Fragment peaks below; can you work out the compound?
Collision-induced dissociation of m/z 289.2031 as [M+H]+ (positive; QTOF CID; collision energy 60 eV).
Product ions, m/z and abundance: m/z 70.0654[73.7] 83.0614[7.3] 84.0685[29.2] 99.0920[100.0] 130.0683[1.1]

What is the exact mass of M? 288.1950. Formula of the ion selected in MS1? C16H25N4O+. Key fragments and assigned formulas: 99.0920 C5H11N2+, 84.0685 C4H8N2+, 83.0614 C4H7N2+, 70.0654 C4H8N+. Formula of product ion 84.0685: C4H8N2+. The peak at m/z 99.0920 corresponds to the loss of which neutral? C11H14N2O. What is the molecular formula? C16H24N4O. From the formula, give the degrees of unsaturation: 7. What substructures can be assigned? amide; secondary amine; tertiary amine; pyridine; piperidine; piperazine. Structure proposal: O=C(CN1CCNCC1)N1CCC(c2ccncc2)CC1.
